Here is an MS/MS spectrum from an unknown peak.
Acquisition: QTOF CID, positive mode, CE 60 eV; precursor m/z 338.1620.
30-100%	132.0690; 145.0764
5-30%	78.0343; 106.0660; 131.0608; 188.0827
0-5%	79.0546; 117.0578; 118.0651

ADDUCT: [M+H]+
FRAGMENTS: 145.0764 C9H9N2+, 132.0690 C8H8N2+, 106.0660 C7H8N+
FORMULA: C18H19N5O2
SMILES: NC(=O)C(NC(=O)NCCc1cn2ccccc2n1)c1ccccc1
